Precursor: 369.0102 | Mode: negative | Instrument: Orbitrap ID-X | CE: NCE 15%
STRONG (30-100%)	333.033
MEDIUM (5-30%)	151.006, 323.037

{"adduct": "[M+Cl]-", "neutral_mass": "334.0404", "formula": "C13H11ClN6OS", "smiles": "Cc1ncc(CNC(=O)c2ccc(-n3cnnn3)cc2Cl)s1"}
